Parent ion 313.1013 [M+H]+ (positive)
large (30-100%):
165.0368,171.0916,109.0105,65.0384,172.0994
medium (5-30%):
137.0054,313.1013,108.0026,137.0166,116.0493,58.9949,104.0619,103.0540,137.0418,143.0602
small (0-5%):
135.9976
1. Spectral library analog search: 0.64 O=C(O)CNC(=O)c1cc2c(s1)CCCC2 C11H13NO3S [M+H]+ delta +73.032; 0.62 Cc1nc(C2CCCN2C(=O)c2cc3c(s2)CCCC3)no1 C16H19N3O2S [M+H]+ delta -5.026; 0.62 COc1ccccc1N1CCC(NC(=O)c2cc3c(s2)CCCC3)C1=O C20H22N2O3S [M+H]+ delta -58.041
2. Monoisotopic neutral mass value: 312.0932
3. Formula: C17H16N2O2S
4. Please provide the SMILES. CCSc1ccc(C(=O)N2CC(=O)Nc3ccccc32)cc1
5. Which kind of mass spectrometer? Orbitrap ID-X, MSn scans merged into one pseudo-MS2
6. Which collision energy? stepped or merged NCE 20/30/40/60
